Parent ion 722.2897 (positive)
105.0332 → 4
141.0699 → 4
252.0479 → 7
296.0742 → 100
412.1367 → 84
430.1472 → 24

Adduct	[M+H]+
Neutral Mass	721.2822
Formula	C41H43N3O7S
Rdbe	22
Smiles	O=C(CCCCCCC(=O)Nc1ccc(C2OC(CSc3nc(-c4ccccc4)c(-c4ccccc4)o3)CC(c3ccc(CO)cc3)O2)cc1)NO
Name	Tubacin
Instrument	Orbitrap ID-X
Collision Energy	NCE 20
